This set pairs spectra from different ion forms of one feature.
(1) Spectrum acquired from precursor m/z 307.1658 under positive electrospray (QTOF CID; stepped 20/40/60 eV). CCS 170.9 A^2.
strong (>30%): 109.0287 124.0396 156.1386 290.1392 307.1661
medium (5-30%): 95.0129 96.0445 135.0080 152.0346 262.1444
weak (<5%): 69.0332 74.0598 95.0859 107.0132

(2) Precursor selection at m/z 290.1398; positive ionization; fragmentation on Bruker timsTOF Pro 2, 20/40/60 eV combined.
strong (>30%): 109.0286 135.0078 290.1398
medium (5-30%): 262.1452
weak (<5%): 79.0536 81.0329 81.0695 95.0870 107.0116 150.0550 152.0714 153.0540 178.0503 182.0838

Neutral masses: 306.1585 from 307.1658 as [M+H]+; 306.1591 from 290.1398 as [M+H-NH3]+.
Q: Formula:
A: C16H22N2O4
Q: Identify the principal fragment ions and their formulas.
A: from the [M+H-NH3]+ precursor, 262.1452 C15H20NO3+, 135.0078 C7H3O3+, 109.0286 C6H5O2+
Q: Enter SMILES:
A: NC(=O)Cc1occc1C(=O)N1CCOCC(C2CCC2)C1
